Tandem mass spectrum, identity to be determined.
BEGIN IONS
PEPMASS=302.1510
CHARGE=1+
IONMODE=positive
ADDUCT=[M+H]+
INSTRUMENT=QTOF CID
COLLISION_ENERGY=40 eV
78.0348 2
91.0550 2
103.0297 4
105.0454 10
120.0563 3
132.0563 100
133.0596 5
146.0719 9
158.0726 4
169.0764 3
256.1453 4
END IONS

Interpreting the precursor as [M+H]+ gives M = 302.1510 - 1.0073, i.e. 301.1437 Da.
Filtering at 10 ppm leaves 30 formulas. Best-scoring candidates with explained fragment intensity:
C16H19N3O3 +3.6 ppm, 100%
C14H16FN7 -4.6 ppm, 96%
C10H20N7O2P +7.0 ppm, 97%
C9H16FN9O2 +8.7 ppm, 97%
Parsimony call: C16H19N3O3 (+3.6 ppm, RDBE 9) beats C10H20N7O2P, which covers the fragments equally but needs more heteroatom kinds.
Assigned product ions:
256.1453 C15H18N3O+, loss of formic acid (or H2O + CO) (CH2O2)
158.0726 C9H8N3+, loss of C7H12O3
146.0719 C8H8N3+, loss of C8H12O3
132.0563 C7H6N3+, loss of C9H14O3
105.0454 C6H5N2+, loss of C10H15NO3
Fragment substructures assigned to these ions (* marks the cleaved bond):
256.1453 *C1CCC(C2CCN(c3ncccc3C#N)CC2)O1
105.0454 *c1ncccc1C#N
Match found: C16H19N3O3 / N#Cc1cccnc1N1CCC(C2CCC(C(=O)O)O2)CC1
